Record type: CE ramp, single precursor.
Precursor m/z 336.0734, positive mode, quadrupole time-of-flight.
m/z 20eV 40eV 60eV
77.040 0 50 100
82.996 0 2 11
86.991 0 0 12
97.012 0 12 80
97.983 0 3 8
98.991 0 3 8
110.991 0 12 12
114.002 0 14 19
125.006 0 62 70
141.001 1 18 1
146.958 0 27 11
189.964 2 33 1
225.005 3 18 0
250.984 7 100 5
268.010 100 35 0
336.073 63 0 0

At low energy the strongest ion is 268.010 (C11H10NO3S2+), but at high energy 77.040 (C6H5+) outgrows it.
{"adduct": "[M+H]+", "formula": "C16H17NO3S2", "smiles": "O=C(NC1CCCC1)c1ccc(S(=O)(=O)c2ccccc2)s1"}
